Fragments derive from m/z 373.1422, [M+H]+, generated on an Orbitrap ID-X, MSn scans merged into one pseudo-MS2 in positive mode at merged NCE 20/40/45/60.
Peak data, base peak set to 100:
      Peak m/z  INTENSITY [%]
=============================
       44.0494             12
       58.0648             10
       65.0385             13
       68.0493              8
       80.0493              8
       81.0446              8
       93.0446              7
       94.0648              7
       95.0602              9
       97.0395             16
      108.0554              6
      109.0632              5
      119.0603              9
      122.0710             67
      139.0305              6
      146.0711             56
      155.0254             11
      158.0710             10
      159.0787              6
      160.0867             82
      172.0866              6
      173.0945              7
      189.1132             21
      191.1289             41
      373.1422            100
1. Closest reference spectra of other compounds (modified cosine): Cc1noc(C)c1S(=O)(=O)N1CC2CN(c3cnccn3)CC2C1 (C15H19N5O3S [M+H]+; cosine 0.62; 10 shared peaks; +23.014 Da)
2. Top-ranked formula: C19H21ClN4O2
3. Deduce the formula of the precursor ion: C19H22ClN4O2+
4. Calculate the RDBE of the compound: 11
5. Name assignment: 2-(4-chloro-3-methylphenoxy)-1-[5-(pyrimidin-2-yl)-octahydropyrrolo[3,4-c]pyrrol-2-yl]ethan-1-one
6. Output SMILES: Cc1cc(OCC(=O)N2CC3CN(c4ncccn4)CC3C2)ccc1Cl
